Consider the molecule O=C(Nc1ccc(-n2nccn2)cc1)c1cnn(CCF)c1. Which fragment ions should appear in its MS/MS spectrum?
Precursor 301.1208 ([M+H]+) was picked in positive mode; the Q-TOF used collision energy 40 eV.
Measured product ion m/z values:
BEGIN PEAKS
95.0246 <32> C4H3N2O+
141.0469 <100> C6H6FN2O+
END PEAKS
Ion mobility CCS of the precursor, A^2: 173.0
